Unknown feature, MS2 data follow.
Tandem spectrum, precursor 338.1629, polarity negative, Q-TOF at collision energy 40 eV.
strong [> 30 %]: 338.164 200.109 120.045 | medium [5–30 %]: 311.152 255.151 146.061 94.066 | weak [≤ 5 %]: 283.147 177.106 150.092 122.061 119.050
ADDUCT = [M-H]-
FORMULA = C18H21N5O2
SMILES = O=C(c1ccccc1)N1CCC2(CCN(C(=O)c3c[nH]nn3)CC2)C1
